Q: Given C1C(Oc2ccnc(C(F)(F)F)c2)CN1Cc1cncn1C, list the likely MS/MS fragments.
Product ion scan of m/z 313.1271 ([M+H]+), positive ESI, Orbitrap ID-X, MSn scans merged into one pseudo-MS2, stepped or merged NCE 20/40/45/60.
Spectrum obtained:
44.049 (45, C2H6N+), 79.029 (58, C4H3N2+), 97.039 (367), 106.040 (49, C5H4N3+), 122.071 (106, C6H8N3+), 133.063 (69, C7H7N3+), 148.087 (999, C8H10N3+), 149.082 (48), 192.059 (534)
